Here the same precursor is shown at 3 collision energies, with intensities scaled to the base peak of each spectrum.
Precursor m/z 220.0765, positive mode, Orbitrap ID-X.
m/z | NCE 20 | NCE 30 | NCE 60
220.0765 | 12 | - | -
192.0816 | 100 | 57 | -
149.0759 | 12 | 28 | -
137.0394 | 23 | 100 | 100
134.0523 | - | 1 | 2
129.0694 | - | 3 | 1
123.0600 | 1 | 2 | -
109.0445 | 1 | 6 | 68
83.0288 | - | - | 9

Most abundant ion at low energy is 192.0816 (C11H11FNO+); at high energy it is 137.0394 (C8H6FO+).
ADDUCT: [M+H-H2O]+
FRAGMENTS: 192.0816 C11H11FNO+, 137.0394 C8H6FO+, 109.0445 C7H6F+
FORMULA: C12H12FNO3
SMILES: Cc1ccc(F)c(C(=O)NC2(C(=O)O)CC2)c1
